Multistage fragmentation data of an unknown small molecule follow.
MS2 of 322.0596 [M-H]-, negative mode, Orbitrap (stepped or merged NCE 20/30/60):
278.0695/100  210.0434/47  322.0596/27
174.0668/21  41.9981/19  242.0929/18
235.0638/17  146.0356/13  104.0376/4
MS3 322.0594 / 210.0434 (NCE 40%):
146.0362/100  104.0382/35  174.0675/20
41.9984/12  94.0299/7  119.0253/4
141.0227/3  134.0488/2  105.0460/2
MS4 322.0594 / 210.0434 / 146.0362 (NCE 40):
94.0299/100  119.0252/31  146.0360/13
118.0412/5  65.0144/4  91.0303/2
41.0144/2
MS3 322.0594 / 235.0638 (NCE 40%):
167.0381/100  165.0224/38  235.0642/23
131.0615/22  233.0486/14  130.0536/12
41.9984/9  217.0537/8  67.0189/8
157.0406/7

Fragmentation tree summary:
C14H13ClN3O4-, minus C5H4O3 gives C9H9ClN3O-, minus C2H5Cl gives C7H4N3O-
C14H13ClN3O4-, minus C2HNO3 gives C12H12ClN2O-
MolecularFormula:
C14H14ClN3O4
SMILES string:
C1(C(=O)O)(C(=O)Nc2ccc(Cl)c(N3CCNC3=O)c2)CC1
